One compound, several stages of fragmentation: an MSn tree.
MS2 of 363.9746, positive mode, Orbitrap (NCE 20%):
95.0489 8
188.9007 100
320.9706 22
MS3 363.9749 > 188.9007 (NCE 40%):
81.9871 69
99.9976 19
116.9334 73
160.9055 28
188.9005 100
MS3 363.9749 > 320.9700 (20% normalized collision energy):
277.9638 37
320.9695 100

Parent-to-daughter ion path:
C14H11BrN3O2S+ -(C9H9N3O)-> C5H2BrOS+
C14H11BrN3O2S+ -(CHNO)-> C13H10BrN2OS+
ADDUCT	[M+H]+
FORMULA	C14H10BrN3O2S
SMILES	Cc1ccc(-c2nnc(NC(=O)c3ccc(Br)s3)o2)cc1
NAME	KKL-10
